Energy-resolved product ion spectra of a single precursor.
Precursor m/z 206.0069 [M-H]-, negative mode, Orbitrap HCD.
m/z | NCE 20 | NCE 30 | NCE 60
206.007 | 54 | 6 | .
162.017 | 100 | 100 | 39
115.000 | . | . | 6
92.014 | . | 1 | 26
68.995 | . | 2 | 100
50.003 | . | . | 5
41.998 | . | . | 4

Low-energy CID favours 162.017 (C6H3F3NO-), whereas high-energy CID favours 68.995 (CF3-).
Question: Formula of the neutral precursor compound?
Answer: C7H4F3NO3
Question: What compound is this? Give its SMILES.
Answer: O=C(O)c1ccc(C(F)(F)F)[nH]c1=O
